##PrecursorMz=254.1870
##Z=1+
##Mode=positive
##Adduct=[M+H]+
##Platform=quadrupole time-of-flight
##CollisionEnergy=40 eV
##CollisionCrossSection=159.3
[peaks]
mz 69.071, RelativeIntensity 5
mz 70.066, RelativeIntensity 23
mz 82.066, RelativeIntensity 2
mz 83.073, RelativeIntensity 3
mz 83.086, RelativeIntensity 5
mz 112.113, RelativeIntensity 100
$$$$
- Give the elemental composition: C13H23N3O2
- Identify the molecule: 1-{2-[(2,4-dimethylpiperidin-3-yl)amino]ethyl}pyrrolidine-2,5-dione
- SMILES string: CC1CCNC(C)C1NCCN1C(=O)CCC1=O
